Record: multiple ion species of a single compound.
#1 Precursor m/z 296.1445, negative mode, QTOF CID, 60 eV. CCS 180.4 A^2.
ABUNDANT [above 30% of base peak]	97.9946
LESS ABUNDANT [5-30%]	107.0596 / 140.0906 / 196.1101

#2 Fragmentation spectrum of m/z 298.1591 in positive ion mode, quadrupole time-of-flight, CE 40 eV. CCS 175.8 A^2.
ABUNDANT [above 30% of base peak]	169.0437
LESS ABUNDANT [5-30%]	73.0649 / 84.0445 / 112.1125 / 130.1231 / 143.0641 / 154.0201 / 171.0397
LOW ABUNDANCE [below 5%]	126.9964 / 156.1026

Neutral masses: 297.1518 from 296.1445 as [M-H]-; 297.1518 from 298.1591 as [M+H]+.
Determine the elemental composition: C14H23N3O2S. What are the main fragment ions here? from the [M-H]- precursor, 107.0596 C6H7N2-; 97.9946 C3H2N2S-. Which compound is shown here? 2,2,6-trimethyl-N-[5-(propan-2-yl)-1,3-thiazol-2-yl]morpholine-4-carboxamide. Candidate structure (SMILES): CC1CN(C(=O)Nc2ncc(C(C)C)s2)CC(C)(C)O1.
